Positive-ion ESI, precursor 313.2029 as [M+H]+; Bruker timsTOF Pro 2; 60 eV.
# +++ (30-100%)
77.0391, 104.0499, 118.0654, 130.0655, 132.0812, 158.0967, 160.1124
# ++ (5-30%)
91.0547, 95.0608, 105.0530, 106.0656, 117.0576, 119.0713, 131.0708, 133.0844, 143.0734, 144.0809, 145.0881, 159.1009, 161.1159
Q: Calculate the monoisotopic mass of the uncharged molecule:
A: 312.1950
Q: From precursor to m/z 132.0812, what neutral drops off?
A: C9H15N3O
Q: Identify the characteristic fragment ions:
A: 77.0391 = phenyl
Q: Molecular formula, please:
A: C18H24N4O
Q: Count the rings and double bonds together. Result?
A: 9
Q: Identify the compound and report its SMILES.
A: CN(C(=O)Cc1ccn(C)n1)C1CCCN(c2ccccc2)C1
Q: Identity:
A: N-methyl-2-(1-methyl-1H-pyrazol-3-yl)-N-(1-phenylpiperidin-3-yl)acetamide
